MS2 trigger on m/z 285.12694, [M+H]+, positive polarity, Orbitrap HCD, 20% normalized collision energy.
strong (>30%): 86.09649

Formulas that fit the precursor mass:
C13H20N2O3S (+0.7 ppm), C21H16O (-1.6 ppm), C16H16F4 (+3.0 ppm), C10H21FN2O4S (-3.3 ppm); 15 CHNOPSFCl formulas within 5 ppm
Elemental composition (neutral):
C13H20N2O3S
Propose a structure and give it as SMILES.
CCCNC(C)C(=O)Nc1c(C)csc1C(=O)OC
Can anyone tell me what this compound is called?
Articaine
